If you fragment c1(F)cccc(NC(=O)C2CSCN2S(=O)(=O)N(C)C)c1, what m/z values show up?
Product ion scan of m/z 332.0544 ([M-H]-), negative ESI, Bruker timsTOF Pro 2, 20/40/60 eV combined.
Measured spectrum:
**TALL (over 30%)** 196.023 [C9H7FNOS-]; 332.054 [C12H15FN3O3S2-]
**MEDIUM (5 to 30%)** 84.975 [C3HOS-]; 108.012 [C2H6NO2S-]; 110.041 [C6H5FN-]
